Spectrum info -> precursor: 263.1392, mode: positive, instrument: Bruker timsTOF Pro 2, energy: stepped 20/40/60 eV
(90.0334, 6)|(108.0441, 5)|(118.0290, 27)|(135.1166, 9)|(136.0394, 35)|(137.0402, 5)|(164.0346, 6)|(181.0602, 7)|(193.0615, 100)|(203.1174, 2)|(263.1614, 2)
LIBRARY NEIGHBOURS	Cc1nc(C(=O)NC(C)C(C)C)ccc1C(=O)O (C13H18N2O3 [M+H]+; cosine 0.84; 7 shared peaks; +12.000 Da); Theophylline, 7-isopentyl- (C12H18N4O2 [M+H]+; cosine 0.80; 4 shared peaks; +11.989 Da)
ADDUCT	[M+H-CH3OH]+
FORMULA	C15H22N2O4
PRECURSOR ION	C14H19N2O3+
FRAGMENTS	193.0615 C9H9N2O3+, 181.0602 C8H9N2O3+, 164.0346 C8H6NO3+, 136.0394 C7H6NO2+, 118.0290 C7H4NO+
GROUPS	carboxylic acid, amide, methoxy, pyridine
SMILES	COC(CNC(=O)c1ccc(C(=O)O)c(C)n1)C(C)(C)C
